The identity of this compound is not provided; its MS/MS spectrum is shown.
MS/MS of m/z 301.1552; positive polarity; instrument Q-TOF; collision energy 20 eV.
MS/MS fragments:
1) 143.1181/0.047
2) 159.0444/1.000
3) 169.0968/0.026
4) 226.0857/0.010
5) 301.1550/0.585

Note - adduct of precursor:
[M+H]+
Looking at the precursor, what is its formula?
C17H21N2O3+
Give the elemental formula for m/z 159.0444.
C10H7O2+
From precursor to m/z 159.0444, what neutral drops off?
C7H14N2O
Which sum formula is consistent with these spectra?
C17H20N2O3
What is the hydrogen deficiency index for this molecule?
9
Groups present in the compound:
amide; tertiary amine; benzene ring; morpholine; pyrrolidine; furan
Structure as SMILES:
Cc1oc2ccccc2c1C(=O)N1CC2OCCN(C)C2C1
